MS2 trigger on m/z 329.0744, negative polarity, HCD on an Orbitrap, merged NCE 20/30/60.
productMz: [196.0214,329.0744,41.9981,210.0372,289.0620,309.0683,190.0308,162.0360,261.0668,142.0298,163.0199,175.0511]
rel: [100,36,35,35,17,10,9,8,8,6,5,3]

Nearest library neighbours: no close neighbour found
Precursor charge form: [M-H]-
Formula: C17H12F2N2O3
PRECURSOR_FORMULA: C17H11F2N2O3-
What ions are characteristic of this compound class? 41.9981 = cyanate
SMILES: O=C(CN1C(=O)c2ccccc2C(F)(F)C1=O)Nc1ccccc1
